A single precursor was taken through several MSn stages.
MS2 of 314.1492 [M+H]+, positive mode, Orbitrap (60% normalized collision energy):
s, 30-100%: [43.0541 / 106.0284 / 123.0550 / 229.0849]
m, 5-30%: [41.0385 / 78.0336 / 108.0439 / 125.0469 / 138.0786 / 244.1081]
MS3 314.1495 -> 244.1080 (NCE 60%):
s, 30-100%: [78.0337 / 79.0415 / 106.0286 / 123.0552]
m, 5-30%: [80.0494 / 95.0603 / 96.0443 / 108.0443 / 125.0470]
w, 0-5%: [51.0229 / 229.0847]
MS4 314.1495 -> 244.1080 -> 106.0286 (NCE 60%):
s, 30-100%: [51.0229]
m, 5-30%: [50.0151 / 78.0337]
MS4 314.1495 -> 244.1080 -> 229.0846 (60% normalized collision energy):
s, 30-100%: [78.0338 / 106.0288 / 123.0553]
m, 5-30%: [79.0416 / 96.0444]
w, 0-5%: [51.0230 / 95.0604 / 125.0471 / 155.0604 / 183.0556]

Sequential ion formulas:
C17H20N3O3+ -(C4H6O)-> C13H14N3O2+ -(C7H10N2O)-> C6H4NO+
C17H20N3O3+ -(C4H6O)-> C13H14N3O2+ -(CH3)-> C12H11N3O2+
formula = C17H19N3O3
smiles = C(=O)(Nc1ccc(NC(=O)c2cccnc2)cc1OC)C(C)C
name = N-[4-(isobutyrylamino)-3-methoxyphenyl]nicotinamide
